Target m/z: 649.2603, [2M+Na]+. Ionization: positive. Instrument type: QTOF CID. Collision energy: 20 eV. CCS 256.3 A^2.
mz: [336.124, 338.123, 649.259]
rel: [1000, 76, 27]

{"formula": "C15H23NO4S", "fragments": "336.124 C15H23NNaO4S+"}
